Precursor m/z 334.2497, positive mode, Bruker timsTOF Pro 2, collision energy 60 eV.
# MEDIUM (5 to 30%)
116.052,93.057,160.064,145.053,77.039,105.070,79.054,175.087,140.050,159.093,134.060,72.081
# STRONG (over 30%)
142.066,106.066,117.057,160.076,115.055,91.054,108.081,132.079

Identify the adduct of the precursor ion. [M+H]+
Elemental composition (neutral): C19H31N3O2
Putative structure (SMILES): CCN(CC)Cc1cccc(NC(=O)C(C)NC(=O)C(C)(C)C)c1
Proposed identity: N-[1-({3-[(diethylamino)methyl]phenyl}carbamoyl)ethyl]-2,2-dimethylpropanamide
